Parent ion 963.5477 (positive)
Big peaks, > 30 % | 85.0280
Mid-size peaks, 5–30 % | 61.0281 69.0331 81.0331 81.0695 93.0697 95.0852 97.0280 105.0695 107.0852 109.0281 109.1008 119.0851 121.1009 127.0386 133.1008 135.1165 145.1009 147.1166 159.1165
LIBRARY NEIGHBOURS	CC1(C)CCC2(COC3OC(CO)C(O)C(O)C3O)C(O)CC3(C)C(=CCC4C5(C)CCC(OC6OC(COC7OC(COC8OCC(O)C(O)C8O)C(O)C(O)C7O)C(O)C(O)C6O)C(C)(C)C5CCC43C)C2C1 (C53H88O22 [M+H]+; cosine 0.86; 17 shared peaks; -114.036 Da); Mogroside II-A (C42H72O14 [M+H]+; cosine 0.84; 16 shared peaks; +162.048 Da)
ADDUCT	[M+H]+
FORMULA	C48H82O19
SMILES	CC(CCC(OC1OC(COC2OC(CO)C(O)C(O)C2O)C(O)C(O)C1OC1OC(CO)C(O)C(O)C1O)C(C)(C)O)C1CCC2(C)C3CC=C4C(CCC(O)C4(C)C)C3(C)C(O)CC12C
NAME	Mogroside III A1
INSTRUMENT	Orbitrap ID-X
COLLISION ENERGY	60% (normalized)
